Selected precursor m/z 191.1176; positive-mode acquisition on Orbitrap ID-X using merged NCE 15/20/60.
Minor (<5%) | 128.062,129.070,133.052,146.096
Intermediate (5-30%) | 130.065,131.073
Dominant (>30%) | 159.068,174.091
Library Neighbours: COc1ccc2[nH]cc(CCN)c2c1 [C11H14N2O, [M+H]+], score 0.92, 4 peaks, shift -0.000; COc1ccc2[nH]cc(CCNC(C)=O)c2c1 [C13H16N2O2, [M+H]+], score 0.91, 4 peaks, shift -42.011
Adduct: [M+H]+
Candidate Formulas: C11H14N2O (-1.5 ppm)
Formula: C11H14N2O
Fragments: 174.091 C11H12NO+; 159.068 C10H9NO+; 131.073 C9H9N+
Class: Organoheterocyclic compounds > Indoles and derivatives > Tryptamines and derivatives
Smiles: Cc1[nH]c2ccc(O)cc2c1CCN
Name: 2-Methyl-5-hydroxytryptamine
